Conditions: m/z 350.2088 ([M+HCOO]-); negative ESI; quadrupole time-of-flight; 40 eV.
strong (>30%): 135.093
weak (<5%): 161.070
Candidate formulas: C17H27N3O2 (+0.9 ppm), C15H32NO3P (-4.5 ppm), C16H32ClNO2 (-5.1 ppm), C15H26F3N3 (+8.9 ppm), C13H23N9 (+9.7 ppm); 9 CHNOPSFCl formulas within 10 ppm
What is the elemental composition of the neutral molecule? C17H27N3O2
What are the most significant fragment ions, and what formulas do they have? 135.093 C8H11N2-
To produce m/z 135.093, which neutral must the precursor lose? C10H17NO4
What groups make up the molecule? methoxy; urea; pyridine
Which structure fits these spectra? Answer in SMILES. COC1(C)CC(NC(=O)Nc2c(C)cc(C)nc2C)C1(C)C
